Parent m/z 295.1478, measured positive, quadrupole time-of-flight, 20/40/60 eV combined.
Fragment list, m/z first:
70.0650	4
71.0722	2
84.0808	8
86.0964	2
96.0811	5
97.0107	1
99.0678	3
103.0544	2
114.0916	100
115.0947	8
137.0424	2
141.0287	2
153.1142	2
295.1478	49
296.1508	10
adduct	[M+H]+
neutral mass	294.1402
precursor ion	C15H23N2O2S+
fragments	114.0916 C6H12NO+; 96.0811 C6H10N+; 84.0808 C5H10N+
formula	C15H22N2O2S
rdbe	6
smiles	CC1CN(CC(=O)N2CCCC2c2cccs2)CCO1
